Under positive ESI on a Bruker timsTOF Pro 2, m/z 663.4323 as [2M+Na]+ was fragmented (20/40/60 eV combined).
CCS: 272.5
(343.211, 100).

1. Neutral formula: C17H28N4O2
